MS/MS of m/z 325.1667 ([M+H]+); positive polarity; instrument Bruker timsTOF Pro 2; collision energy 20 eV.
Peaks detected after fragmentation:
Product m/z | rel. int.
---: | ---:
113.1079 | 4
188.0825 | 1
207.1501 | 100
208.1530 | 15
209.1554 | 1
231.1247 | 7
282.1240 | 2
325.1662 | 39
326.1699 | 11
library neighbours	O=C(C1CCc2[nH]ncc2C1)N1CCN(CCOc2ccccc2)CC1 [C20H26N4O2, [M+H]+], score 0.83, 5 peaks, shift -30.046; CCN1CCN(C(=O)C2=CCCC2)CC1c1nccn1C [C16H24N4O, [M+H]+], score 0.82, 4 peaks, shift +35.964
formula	C18H20N4O2
fragments	231.1247 C12H15N4O+, 207.1501 C12H19N2O+, 113.1079 C6H13N2+
groups	amide, tertiary amine, nitrile, benzene ring, piperazine
smiles	N#Cc1c[nH]c(C(=O)N2CCN(CCOc3ccccc3)CC2)c1
